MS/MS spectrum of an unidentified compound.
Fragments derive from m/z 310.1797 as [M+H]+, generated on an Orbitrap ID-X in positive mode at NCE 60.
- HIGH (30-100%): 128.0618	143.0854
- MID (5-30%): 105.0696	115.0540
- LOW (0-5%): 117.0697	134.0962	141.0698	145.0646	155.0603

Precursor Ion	C20H24NO2+
Formula	C20H23NO2
Smiles	Cc1cccc(CC(=O)NCC2(O)CCc3ccccc3C2)c1
